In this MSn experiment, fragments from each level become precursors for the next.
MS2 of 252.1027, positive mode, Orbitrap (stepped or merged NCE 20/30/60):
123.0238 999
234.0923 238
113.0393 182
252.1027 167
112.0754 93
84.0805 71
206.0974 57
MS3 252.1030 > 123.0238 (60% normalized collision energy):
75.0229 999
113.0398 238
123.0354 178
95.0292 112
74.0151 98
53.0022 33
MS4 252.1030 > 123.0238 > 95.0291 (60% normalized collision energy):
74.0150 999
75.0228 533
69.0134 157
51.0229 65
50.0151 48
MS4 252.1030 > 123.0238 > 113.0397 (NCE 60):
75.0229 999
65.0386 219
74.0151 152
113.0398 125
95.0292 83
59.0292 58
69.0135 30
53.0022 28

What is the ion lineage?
C13H15FNO3+ -(C6H11NO2)-> C7H4FO+ -(CO)-> C6H4F+
Fragmented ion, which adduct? [M+H]+. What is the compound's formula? C13H14FNO3. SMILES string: O=C(O)C1CCCN(C(=O)c2ccc(F)cc2)C1.
